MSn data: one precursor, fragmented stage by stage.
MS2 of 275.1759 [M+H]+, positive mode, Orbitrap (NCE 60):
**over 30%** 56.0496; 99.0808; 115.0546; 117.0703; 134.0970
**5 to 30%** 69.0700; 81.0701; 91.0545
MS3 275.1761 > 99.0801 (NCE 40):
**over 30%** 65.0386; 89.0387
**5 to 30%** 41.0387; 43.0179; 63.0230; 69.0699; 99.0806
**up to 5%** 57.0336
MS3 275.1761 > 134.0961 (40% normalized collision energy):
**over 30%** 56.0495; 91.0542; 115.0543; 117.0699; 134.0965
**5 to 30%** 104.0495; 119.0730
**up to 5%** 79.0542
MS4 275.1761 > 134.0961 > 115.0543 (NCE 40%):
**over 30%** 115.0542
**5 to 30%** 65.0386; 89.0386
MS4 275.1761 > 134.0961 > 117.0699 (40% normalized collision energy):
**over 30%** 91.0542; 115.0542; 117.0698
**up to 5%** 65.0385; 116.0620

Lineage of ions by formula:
C16H23N2O2+ -(C10H12N2O)-> C6H11O+
C16H23N2O2+ -(C7H11NO2)-> C9H12N+ -(H5N)-> C9H7+
C16H23N2O2+ -(C7H11NO2)-> C9H12N+ -(H3N)-> C9H9+
Best-fit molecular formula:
C16H22N2O2
What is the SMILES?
O=C(NCC1CCOCC1)NC1(c2ccccc2)CC1
